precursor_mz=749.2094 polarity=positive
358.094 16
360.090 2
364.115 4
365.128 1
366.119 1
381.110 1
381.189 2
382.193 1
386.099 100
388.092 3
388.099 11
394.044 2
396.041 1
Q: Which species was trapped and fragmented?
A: [2M+Na]+
Q: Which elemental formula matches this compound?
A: C16H18ClN5O3
Q: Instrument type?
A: Bruker timsTOF Pro 2
Q: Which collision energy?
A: 20 eV
Q: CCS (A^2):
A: 262.7
